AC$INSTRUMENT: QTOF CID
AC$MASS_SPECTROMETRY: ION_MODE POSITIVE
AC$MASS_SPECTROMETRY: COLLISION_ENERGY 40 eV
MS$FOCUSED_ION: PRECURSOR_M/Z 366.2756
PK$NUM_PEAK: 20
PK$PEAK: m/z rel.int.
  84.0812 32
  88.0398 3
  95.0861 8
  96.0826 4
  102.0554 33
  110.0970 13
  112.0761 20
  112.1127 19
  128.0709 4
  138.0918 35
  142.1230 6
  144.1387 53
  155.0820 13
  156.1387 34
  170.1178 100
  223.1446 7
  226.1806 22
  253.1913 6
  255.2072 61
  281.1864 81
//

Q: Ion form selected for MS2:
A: [M+H]+
Q: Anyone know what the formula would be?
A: C20H35N3O3
Q: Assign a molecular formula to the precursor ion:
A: C20H36N3O3+
Q: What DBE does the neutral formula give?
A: 5
Q: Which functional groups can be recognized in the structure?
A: amide, methoxy, urea, piperidine
Q: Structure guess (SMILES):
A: COCC1CCCN(C(=O)C2CCCN(C(=O)NC3CCCC3)C2)CC1
